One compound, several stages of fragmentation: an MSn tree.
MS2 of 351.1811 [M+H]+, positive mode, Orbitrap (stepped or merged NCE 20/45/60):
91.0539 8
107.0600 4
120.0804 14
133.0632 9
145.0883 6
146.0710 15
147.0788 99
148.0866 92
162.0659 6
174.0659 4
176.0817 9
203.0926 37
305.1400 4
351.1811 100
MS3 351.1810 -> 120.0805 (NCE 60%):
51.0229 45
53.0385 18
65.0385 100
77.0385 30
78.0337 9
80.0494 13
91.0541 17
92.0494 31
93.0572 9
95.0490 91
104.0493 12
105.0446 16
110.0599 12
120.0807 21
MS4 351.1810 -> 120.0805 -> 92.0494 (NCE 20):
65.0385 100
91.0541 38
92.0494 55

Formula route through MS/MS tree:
C20H23N4O2+ -(C12H13N3O2)-> C8H10N+ -(C2H4)-> C6H6N+
1. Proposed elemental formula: C20H22N4O2
2. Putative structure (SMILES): Cc1cc(C(=O)N2CCC(CO)(c3ccccc3)C2)c2c(C)[nH]nc2n1
